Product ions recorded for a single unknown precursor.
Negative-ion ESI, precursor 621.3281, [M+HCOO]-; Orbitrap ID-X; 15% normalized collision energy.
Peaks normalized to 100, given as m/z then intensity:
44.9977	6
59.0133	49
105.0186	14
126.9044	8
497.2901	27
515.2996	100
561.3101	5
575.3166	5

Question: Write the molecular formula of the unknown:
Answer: C32H48O9
Question: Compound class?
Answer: Steroids and steroid derivatives / Steroid lactones
Question: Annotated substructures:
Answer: ester; lactone; alcohol; methoxy; steroid-type tetracycle
Question: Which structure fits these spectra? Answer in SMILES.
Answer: COC1CC(OC2CCC3(C)C(CCC4C3CCC3(C)C(C5=CC(=O)OC5)C(OC(C)=O)CC43O)C2)OC(C)C1O
Question: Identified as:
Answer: Oleandrin
Question: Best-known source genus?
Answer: Nerium
